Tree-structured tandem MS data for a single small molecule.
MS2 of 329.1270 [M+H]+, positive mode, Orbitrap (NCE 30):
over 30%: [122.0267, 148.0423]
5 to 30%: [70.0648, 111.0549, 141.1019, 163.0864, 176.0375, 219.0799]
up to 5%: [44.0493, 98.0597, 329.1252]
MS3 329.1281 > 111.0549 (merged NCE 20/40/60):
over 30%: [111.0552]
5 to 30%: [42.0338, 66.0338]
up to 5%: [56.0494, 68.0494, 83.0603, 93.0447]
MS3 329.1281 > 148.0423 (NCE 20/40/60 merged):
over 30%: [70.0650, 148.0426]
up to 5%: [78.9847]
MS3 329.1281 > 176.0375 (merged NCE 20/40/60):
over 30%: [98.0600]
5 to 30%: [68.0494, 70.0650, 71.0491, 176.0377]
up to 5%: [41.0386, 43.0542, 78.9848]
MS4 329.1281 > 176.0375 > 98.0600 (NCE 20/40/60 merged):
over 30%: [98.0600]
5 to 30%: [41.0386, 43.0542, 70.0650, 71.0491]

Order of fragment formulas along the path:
C13H21N4O4S+ -(C8H14N2O3S)-> C5H7N2O+
C13H21N4O4S+ -(C7H11N3O)-> C6H10NO3S+ -(CH2O2S)-> C5H8NO+
formula: C13H20N4O4S
smiles: Cc1ccc(OC2CCN(C(=O)CN(C)S(C)(=O)=O)C2)nn1
